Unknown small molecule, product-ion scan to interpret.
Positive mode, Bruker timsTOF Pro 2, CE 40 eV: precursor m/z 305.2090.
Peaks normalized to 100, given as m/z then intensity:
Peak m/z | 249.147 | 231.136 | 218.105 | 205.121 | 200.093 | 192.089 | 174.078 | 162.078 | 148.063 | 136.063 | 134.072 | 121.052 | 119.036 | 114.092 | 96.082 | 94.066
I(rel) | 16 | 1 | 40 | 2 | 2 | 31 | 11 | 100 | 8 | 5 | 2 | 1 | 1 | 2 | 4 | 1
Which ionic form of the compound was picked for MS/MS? [M+H]+
Formula: C15H24N6O
2D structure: CN1CCN(c2ncnc3c2cnn3C(C)(C)C)CC1CO
